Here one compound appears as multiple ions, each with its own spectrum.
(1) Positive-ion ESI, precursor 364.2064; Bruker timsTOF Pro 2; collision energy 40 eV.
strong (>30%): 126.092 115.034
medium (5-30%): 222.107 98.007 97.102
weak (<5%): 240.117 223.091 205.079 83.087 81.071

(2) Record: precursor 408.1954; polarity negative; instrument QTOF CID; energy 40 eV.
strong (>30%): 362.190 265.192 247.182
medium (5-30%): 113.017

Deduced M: 363.1991 from 364.2064 as [M+H]+, 363.1972 from 408.1954 as [M+HCOO]-.
1. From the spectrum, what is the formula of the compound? C19H29N3O2S
2. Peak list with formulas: from the [M+H]+ precursor, 222.107 C11H16N3S+, 126.092 C7H12NO+, 115.034 C4H7N2S+, 98.007 C4H4NS+, 97.102 C7H13+
3. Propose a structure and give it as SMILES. O=C(CC1CCCCC1)NC1CCC(C(=O)NCc2cscn2)CC1
